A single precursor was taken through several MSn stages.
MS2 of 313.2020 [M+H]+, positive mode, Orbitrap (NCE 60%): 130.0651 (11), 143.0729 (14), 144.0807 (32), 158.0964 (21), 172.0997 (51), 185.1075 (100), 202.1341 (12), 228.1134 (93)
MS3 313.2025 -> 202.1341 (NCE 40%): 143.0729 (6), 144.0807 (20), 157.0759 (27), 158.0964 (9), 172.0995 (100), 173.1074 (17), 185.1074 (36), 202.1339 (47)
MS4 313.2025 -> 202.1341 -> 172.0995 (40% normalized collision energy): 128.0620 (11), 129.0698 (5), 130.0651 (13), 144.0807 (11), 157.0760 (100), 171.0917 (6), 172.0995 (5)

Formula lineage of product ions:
C18H25N4O+ -(C6H9NO)-> C12H16N3+ -(CH4N)-> C11H12N2+
FORMULA	C18H24N4O
SMILES	Cn1nccc1-c1ccc(CCNC(=O)NC2CCCC2)cc1
NAME	3-cyclopentyl-1-{2-[4-(1-methyl-1H-pyrazol-5-yl)phenyl]ethyl}urea
